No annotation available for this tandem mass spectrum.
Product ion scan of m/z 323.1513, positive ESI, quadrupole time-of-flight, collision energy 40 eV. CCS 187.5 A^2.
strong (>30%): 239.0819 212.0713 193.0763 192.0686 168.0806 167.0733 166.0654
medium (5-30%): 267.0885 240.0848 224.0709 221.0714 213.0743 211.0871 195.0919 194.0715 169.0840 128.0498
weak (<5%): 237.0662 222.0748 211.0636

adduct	[M+H]+
formula	C18H18N4O2
smiles	CC(C)(C)n1cc(C=Cc2cc(C(=O)O)c3ccccc3n2)nn1
